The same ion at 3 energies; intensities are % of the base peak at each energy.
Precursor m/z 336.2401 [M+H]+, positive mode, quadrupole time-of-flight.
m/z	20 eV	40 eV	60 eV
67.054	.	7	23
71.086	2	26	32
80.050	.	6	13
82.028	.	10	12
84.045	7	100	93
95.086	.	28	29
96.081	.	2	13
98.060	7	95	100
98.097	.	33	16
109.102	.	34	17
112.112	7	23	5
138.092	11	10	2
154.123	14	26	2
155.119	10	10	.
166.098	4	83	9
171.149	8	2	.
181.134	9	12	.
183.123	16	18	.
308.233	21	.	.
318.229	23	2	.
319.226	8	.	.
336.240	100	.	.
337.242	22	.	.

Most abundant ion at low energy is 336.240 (C17H30N5O2+); at high energy it is 98.060 (C5H8NO+).
Major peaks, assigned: 318.229 C17H28N5O+, 183.123 C8H15N4O+, 181.134 C10H17N2O+, 166.098 C8H12N3O+, 155.119 C8H15N2O+, 154.123 C9H16NO+, 138.092 C8H12NO+, 112.112 C7H14N+
Empirical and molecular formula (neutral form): C17H29N5O2
Annotated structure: CC(C)CCn1cc(C(=O)NC2CCC(=O)NC2C(C)(C)C)nn1
Identity: N-[(2S,3R)-2-tert-butyl-6-oxopiperidin-3-yl]-1-(3-methylbutyl)-1H-1,2,3-triazole-4-carboxamide
